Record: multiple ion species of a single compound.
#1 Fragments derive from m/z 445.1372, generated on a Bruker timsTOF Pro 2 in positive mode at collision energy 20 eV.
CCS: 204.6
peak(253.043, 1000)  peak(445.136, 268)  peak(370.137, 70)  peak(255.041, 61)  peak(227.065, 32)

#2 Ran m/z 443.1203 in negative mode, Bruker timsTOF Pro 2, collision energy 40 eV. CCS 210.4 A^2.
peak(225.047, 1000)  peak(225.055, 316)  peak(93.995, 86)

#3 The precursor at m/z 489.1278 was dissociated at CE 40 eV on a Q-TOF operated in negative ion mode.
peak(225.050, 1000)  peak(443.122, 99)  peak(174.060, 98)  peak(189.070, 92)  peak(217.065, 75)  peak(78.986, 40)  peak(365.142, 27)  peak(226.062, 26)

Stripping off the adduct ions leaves 444.1299 from 445.1372 as [M+H]+, 444.1276 from 443.1203 as [M-H]-, 444.1296 from 489.1278 as [M+HCOO]-.
1. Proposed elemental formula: C21H24N4O3S2
2. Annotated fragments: from the [M+HCOO]- precursor, 443.122 C21H23N4O3S2-, 225.050 C13H9N2S-, 217.065 C8H13N2O3S-, 189.070 C7H13N2O2S-, 174.060 C7H12NO2S-
3. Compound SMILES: CS(=O)(=O)N1CCC(CNC(=O)c2cn(-c3ccccc3)nc2-c2cccs2)CC1
